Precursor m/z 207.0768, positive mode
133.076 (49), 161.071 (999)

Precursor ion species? [M+H]+
Which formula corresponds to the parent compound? C10H10N2O3
Structure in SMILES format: Cn1c(=O)n(CC(=O)O)c2ccccc21
Instrument: Orbitrap ID-X
Which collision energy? 30% (normalized)
